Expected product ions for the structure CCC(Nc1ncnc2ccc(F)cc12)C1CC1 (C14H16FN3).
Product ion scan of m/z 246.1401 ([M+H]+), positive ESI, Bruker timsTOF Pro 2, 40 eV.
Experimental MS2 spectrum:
s (over 30%):
164.0624, 147.0360
m (5 to 30%):
176.0624
w (up to 5%):
137.0513, 120.0248
